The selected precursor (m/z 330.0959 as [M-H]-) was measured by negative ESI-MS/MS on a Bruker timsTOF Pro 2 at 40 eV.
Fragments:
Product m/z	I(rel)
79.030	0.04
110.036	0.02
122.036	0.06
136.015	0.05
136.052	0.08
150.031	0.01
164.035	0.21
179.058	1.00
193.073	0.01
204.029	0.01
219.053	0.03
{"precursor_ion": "C13H12N7O4-", "fragments": "179.058 C7H7N4O2-; 136.052 C6H6N3O-; 136.015 C5H2N3O2-; 122.036 C5H4N3O-; 79.030 C4H3N2-", "formula": "C13H13N7O4", "smiles": "Cn1c(=O)c2c(ncn2CC(=O)Nc2ccc(O)nn2)n(C)c1=O"}
